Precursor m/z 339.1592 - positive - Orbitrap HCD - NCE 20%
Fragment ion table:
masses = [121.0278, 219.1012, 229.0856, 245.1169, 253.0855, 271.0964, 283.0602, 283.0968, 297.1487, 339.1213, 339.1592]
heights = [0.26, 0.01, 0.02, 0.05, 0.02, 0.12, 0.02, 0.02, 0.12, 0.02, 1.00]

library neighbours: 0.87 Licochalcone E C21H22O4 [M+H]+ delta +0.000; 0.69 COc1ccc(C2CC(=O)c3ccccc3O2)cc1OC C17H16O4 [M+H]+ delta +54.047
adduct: [M+H]+
neutral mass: 338.1518
candidate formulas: C21H22O4 (+0.3 ppm), C9H23ClN10S (+0.8 ppm), C11H20F2N6O4 (+1.5 ppm), C16H23ClN4O2 (+2.9 ppm), C14H19F5N4 (-3.1 ppm); 26 CHNOPSFCl formulas within 5 ppm
formula: C21H22O4
rdbe: 11
class: Chalcones and dihydrochalcones
smiles: c1cc(OC)ccc1C(=O)C=Cc1cc(C(C)(C)C=C)c(O)cc1O
